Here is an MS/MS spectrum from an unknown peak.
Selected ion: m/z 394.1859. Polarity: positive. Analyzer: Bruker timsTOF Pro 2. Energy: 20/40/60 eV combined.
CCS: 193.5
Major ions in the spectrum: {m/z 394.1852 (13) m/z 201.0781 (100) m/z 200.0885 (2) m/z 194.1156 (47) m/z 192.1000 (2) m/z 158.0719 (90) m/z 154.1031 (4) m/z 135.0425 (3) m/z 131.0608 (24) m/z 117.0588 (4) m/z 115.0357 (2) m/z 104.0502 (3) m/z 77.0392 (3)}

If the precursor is [M+H]+, then M = 394.1859 - 1.0073 = 393.1786 Da.
formula_candidates=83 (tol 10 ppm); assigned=C19H22F3N5O; error=+2.5 ppm; rdbe=10
The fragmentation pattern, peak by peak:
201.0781 C10H9N4O+, loss of C9H14F3N
194.1156 C9H15F3N+, loss of C10H8N4O
154.1031 C9H13FN+, loss of C10H10F2N4O
Substructure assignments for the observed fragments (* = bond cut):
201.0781 *C(=O)NCc1ncnn1-c1ccccc1
194.1156 *N1CCC(C(F)(F)F)C2(CCC2)C1
The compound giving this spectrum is N-[(1-phenyl-1H-1,2,4-triazol-5-yl)methyl]-9-(trifluoromethyl)-6-azaspiro[3.5]nonane-6-carboxamide, C19H22F3N5O, SMILES O=C(NCc1ncnn1-c1ccccc1)N1CCC(C(F)(F)F)C2(CCC2)C1.
